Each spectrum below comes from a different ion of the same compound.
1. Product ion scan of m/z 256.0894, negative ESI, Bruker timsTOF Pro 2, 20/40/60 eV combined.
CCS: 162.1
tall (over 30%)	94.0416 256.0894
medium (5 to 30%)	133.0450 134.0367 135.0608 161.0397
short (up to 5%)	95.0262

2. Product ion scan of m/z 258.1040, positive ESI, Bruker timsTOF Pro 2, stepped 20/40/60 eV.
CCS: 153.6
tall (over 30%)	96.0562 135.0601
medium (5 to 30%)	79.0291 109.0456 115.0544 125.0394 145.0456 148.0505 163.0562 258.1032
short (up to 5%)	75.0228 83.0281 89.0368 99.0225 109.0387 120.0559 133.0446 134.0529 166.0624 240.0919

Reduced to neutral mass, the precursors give 257.0967 from 256.0894 as [M-H]-, 257.0967 from 258.1040 as [M+H]+.
Q: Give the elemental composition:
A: C14H12FN3O
Q: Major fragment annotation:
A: from the [M-H]- precursor, 135.0608 C9H8F-; 134.0367 C6H4N3O-; 133.0450 C9H6F-; 94.0416 C4H4N3-
Q: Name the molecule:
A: 2-(3-fluorophenyl)-N-(pyrazin-2-yl)cyclopropane-1-carboxamide
Q: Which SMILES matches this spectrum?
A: O=C(Nc1cnccn1)C1CC1c1cccc(F)c1
